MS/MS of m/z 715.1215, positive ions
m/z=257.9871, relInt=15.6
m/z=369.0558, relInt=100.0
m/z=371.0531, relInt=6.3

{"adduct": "[2M+Na]+", "formula": "C13H18N2O5S2", "smiles": "CN(CC(=O)NC1(C(=O)O)CCCC1)S(=O)(=O)c1cccs1", "instrument": "Bruker timsTOF Pro 2", "collision_energy": "40 eV", "ccs": "251.8"}
